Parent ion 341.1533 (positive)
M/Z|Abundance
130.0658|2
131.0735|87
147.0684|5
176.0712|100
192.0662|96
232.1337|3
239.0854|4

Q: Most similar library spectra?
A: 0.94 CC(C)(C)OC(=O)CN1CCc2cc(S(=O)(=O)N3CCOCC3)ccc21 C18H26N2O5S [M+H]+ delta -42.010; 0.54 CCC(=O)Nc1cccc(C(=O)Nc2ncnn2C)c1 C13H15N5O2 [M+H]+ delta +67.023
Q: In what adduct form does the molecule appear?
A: [M+H]+
Q: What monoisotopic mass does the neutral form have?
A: 340.1457
Q: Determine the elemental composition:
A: C16H24N2O4S
Q: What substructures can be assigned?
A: ester; aniline nitrogen; sulfonamide; benzene ring
Q: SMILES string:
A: CN(C)S(=O)(=O)c1ccc2c(c1)CCN2CC(=O)OC(C)(C)C
Q: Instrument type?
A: Bruker timsTOF Pro 2
Q: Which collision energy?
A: 40 eV
Q: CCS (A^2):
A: 185.9
